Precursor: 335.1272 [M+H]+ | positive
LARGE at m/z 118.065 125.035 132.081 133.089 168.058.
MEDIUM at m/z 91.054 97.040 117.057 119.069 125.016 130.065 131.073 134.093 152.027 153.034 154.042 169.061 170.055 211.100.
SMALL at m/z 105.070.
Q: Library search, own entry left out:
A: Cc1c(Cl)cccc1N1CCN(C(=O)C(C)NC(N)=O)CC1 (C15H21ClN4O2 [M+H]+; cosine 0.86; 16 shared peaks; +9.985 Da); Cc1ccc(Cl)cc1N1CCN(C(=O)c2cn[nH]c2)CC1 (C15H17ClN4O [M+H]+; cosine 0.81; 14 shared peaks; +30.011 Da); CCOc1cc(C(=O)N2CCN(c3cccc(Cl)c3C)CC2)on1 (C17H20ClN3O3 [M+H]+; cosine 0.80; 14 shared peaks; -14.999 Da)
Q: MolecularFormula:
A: C16H19ClN4O2
Q: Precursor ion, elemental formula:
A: C16H20ClN4O2+
Q: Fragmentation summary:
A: 168.058 C9H11ClN+; 133.089 C9H11N+; 125.035 C5H5N2O2+
Q: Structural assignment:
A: Cc1c(Cl)cccc1N1CCN(C(=O)c2c[nH]c(=O)n2C)CC1
Q: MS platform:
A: Bruker timsTOF Pro 2
Q: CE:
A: 60 eV
Q: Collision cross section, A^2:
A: 181.4
